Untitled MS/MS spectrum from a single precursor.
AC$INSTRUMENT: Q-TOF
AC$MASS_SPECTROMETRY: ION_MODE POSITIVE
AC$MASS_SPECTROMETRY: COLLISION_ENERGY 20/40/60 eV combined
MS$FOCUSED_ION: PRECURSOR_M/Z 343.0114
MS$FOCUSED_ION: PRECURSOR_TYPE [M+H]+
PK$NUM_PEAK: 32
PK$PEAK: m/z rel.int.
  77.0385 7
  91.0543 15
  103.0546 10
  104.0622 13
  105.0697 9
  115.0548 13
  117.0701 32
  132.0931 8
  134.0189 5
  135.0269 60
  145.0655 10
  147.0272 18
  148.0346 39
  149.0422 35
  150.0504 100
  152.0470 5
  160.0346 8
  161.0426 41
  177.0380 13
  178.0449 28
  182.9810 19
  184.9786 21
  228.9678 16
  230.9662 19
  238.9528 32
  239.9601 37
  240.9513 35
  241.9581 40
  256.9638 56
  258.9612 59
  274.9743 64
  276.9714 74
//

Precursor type [M+H]+; M(neutral) = 343.0114 - 1.0073 = 342.0041 Da.
Elemental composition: C13H15BrN2O2S, +1.1 ppm, RDBE 7.
Interpretation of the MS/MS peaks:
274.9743 C10H12BrO2S+, loss of C3H4N2
256.9638 C10H10BrOS+, loss of C3H6N2O
239.9601 C10H9BrS+, loss of C3H7N2O2
238.9528 C10H8BrS+, loss of C3H8N2O2
178.0449 C10H10OS+, loss of C3H6BrN2O
161.0426 C10H9S+, loss of C3H7BrN2O2
150.0504 C9H10S+, loss of C4H6BrN2O2
149.0422 C9H9S+, loss of C4H7BrN2O2
148.0346 C9H8S+, loss of C4H8BrN2O2
Our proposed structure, Cc1cc(S(=O)(=O)n2cccn2)c(C(C)C)cc1Br, matches the formula C13H15BrN2O2S.
